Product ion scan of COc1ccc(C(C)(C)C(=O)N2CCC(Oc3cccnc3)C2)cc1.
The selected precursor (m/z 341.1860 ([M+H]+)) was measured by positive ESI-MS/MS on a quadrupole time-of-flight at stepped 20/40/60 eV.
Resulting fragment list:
Intense [over 30%]: [341.187 [C20H25N2O3+] 149.097 [C10H13O+] 96.045 [C5H6NO+]]
Moderate [5 to 30%]: [121.065 [C8H9O+] 246.149 [C15H20NO2+] 110.097 [C7H12N+] 109.066 [C7H9O+] 91.055 [C7H7+]]
Faint [up to 5%]: [205.134 [C12H17N2O+]]
CCS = 178.3
